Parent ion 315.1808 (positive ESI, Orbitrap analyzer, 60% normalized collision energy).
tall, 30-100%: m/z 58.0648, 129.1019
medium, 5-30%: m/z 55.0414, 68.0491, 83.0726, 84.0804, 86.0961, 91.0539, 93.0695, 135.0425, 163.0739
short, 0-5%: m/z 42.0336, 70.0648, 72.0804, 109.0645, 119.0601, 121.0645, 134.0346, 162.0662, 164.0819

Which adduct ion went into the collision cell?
[M+H]+
exact_mass_neutral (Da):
314.1743
What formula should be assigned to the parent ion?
C17H23N4O2+
Identify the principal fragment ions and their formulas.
163.0739 C8H9N3O+, 135.0425 C6H5N3O+, 86.0961 C5H12N+, 84.0804 C5H10N+, 58.0648 C3H8N+
What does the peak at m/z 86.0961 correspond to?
C5H12N+
What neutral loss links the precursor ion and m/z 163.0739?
C9H14NO
Substructure-indicative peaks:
58.0648 = dimethyliminium
What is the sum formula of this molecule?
C17H22N4O2
How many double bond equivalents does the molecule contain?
9
Structural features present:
tertiary amine, nitrile, benzene ring
SMILES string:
Cc1ccc(OCc2nc(C#N)c(NCCCN(C)C)o2)cc1
